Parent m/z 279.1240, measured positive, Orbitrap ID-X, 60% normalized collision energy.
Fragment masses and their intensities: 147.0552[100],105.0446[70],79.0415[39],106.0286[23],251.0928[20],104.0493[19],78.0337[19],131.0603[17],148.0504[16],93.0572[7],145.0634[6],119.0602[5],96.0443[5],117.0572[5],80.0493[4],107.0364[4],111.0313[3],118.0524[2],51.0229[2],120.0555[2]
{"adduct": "[M+H]+", "formula": "C16H14N4O", "smiles": "c1cc(-c2nc(C3(c4ccncc4)CCC3)no2)ccn1"}
